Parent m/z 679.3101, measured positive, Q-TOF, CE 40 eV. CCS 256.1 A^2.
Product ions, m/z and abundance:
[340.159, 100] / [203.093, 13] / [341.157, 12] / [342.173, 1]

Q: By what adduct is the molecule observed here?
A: [2M+H]+
Q: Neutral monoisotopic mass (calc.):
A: 339.1507
Q: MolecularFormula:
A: C15H19F2N5O2
Q: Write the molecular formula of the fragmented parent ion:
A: C30H39F4N10O4+
Q: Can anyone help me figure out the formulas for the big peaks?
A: 203.093 C10H11N4O+
Q: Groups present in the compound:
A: amide, morpholine, pyrazole
Q: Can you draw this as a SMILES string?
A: CCn1cc(C(=O)N2CCOC(C(F)F)C2)c(-c2cnn(C)c2)n1
